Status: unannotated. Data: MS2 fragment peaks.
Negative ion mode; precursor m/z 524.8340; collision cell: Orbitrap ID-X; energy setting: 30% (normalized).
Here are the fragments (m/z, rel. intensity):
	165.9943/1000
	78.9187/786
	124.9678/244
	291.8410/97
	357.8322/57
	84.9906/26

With [M-H]- as the ion type, we get M = 524.8340 + 1.0073 = 525.8413.
Allowing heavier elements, C13H6Br2F6N2O2S fits at -1.6 ppm (RDBE 8).
Fragment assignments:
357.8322 C8HBr2F3NO2-, loss of C5H4F3NS
291.8410 C7HBr2FNO-, loss of C6H4F5NOS
165.9943 C5H3F3NS-, loss of C8H2Br2F3NO2
78.9187 Br-, loss of C13H5BrF6N2O2S; bromide
Verdict: Thifluzamide, formula C13H6Br2F6N2O2S, SMILES c1c(OC(F)(F)F)cc(Br)c(NC(=O)c2sc(C)nc2C(F)(F)F)c1Br.
